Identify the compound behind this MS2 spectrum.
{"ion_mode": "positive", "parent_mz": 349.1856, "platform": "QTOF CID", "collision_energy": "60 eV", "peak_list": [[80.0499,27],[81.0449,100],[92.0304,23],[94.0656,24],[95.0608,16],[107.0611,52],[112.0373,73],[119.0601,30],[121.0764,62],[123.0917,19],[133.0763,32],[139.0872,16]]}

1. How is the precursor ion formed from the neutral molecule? [M+H]+
2. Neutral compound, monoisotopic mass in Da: 348.1773
3. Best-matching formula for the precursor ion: C15H24F3N4O2+
4. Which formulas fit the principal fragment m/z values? 133.0763 C8H9N2+, 121.0764 C7H9N2+, 119.0601 C7H7N2+, 112.0373 C3H5F3N+, 94.0656 C6H8N+, 92.0304 C3H4F2N+, 81.0449 C4H5N2+, 80.0499 C5H6N+
5. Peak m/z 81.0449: C4H5N2+
6. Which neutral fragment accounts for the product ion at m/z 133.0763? C7H15F3N2O2
7. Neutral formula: C15H23F3N4O2
8. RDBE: 5
9. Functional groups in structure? amide; alcohol; tertiary amine; pyrrolidine; pyrazole; trifluoromethyl
10. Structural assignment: CC(C)n1cc(C2CN(CC(=O)NCC(F)(F)F)CC2CO)cn1
